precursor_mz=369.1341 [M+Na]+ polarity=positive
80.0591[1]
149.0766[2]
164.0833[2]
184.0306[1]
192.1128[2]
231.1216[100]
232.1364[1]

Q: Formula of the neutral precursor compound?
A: C17H19FN4O3
Q: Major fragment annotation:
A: 231.1216 C10H16N4NaO+
Q: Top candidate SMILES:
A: Cn1ccnc(N2CCCC(NC(=O)c3c(O)cccc3F)C2)c1=O
Q: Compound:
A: 2-fluoro-6-hydroxy-N-[1-(4-methyl-3-oxo-3,4-dihydropyrazin-2-yl)piperidin-3-yl]benzamide
Q: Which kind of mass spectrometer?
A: Bruker timsTOF Pro 2
Q: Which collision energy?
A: 40 eV
Q: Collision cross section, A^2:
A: 187.0
